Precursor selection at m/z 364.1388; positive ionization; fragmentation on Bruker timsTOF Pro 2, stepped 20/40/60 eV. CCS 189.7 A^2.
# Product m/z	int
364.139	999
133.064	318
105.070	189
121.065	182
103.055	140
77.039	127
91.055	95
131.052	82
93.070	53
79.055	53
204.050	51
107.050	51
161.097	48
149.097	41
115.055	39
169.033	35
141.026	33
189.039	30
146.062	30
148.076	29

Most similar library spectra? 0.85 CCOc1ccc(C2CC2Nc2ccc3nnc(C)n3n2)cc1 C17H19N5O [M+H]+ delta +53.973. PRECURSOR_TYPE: [M+H]+. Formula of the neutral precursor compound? C17H16F3N5O. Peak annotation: 204.050 C6H5F3N5+; 161.097 C11H13O+; 133.064 C9H9O+; 121.065 C8H9O+; 107.050 C7H7O+; 103.055 C8H7+; 79.055 C6H7+; 77.039 C6H5+. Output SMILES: CCOc1cccc(C2CC2Nc2ccc3nnc(C(F)(F)F)n3n2)c1. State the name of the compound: N-[2-(3-ethoxyphenyl)cyclopropyl]-3-(trifluoromethyl)-[1,2,4]triazolo[4,3-b]pyridazin-6-amine.
